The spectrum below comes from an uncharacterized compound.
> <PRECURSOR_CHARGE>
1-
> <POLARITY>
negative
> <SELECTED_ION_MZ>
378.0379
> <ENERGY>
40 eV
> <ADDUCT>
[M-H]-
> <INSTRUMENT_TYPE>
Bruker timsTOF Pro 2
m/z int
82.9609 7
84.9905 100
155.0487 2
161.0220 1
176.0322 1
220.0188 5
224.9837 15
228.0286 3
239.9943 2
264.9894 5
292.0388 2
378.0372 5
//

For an [M-H]- ion, the uncharged species has mass 378.0379 + 1.0073 = 379.0452 Da.
Neutral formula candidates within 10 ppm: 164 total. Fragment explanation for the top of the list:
C13H12F3N3O5S +0.5 ppm, 100%
C14H16F2NO5PS -0.8 ppm, 99%
C11H14F5N3O2S2 +1.1 ppm, 96%
C9H17ClF2N5O3PS +1.4 ppm, 96%
Parsimony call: C13H12F3N3O5S (+0.5 ppm, RDBE 8) beats C14H16F2NO5PS, which covers the fragments equally but needs more heteroatom kinds.
Interpreting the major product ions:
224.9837 C7H4F3O3S-, loss of C6H7N3O2
84.9905 CF3O-, loss of C12H11N3O4S
Product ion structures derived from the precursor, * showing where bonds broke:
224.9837 *S(=O)(=O)c1ccccc1OC(F)(F)F
84.9905 *OC(F)(F)F
The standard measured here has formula C13H12F3N3O5S and structure c1cccc(OC(F)(F)F)c1S(=O)(=O)Nc1cc(C(=O)OCC)n[nH]1.
